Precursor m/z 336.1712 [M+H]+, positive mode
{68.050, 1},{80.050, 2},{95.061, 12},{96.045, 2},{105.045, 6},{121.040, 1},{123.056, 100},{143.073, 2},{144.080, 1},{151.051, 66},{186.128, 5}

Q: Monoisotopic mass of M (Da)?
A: 335.1634
Q: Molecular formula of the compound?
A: C20H21N3O2
Q: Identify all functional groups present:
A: amide; benzene ring
Q: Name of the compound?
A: 2-(3-methyl-6-oxo-1,6-dihydropyridazin-1-yl)-N-(naphthalen-1-yl)-N-propylacetamide
Q: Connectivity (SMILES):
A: CCCN(C(=O)Cn1nc(C)ccc1=O)c1cccc2ccccc12
Q: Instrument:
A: Bruker timsTOF Pro 2
Q: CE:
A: 20/40/60 eV combined
Q: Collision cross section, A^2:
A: 177.2
